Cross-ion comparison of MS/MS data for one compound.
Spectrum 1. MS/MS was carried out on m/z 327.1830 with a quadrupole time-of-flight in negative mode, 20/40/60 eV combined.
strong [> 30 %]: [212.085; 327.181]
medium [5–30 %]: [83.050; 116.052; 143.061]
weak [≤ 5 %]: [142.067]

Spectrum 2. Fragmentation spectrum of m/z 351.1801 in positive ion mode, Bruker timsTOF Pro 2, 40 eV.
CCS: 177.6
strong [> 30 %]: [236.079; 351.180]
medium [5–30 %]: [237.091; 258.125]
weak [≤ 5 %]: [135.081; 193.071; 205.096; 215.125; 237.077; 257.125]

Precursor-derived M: 328.1903 from 327.1830 as [M-H]-, 328.1909 from 351.1801 as [M+Na]+.
What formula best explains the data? C18H24N4O2
Peak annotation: from the [M-H]- precursor, 212.085 C12H10N3O-; 143.061 C9H7N2-; 142.067 C10H8N-; 116.052 C8H6N-; 83.050 C5H7O-
Molecular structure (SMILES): CC(NC(=O)N1CCCC(CO)C1)c1cccc(-n2cccn2)c1
